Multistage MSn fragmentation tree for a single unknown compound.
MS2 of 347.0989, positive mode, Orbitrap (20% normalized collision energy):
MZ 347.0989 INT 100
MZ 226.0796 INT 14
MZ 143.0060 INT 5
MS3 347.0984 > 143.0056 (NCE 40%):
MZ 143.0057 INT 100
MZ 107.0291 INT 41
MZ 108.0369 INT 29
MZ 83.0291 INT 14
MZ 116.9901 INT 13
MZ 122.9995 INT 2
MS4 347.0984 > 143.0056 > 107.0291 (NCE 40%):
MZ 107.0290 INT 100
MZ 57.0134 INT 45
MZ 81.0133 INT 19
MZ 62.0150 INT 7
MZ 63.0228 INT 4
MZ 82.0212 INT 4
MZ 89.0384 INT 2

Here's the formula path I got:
C15H21ClFN2O2S+ -(C8H16N2O2S)-> C7H5ClF+ -(ClH)-> C7H4F+
adduct	[M+H]+
formula	C15H20ClFN2O2S
smiles	C1(S(=O)(=O)NC2CCCN(Cc3c(F)cccc3Cl)C2)CC1
